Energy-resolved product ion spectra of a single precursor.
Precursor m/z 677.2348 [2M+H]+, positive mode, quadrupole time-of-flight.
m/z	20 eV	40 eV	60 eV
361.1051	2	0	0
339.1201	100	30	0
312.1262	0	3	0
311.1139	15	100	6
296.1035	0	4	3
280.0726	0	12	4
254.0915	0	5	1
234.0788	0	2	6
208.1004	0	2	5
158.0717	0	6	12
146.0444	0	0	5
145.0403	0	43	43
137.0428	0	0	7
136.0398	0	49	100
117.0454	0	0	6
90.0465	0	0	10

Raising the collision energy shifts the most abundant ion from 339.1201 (C16H15N6O3+) to 136.0398 (C7H6NO2+).
- Main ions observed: 339.1201 C16H15N6O3+; 145.0403 C8H5N2O+; 136.0398 C7H6NO2+
- MolecularFormula: C16H14N6O3
- Suggested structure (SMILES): c1([N+](=O)[O-])cccc(CN(C)C(=O)c2cccc(-n3cnnn3)c2)c1
